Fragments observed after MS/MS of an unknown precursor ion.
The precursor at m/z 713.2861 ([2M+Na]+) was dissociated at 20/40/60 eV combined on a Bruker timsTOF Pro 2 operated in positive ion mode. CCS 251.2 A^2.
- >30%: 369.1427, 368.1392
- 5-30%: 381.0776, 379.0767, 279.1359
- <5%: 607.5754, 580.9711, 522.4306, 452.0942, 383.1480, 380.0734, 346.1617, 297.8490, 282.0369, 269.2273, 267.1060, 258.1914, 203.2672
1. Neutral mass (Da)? 345.1489
2. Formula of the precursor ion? C36H40F2N6NaO6+
3. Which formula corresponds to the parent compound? C18H20FN3O3
4. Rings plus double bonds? 10
5. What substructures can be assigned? amide; methoxy; benzene ring; piperidine; aryl fluoride
6. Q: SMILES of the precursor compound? COc1cccc(C(=O)N2CCCC(c3noc(C4CC4)n3)C2)c1F
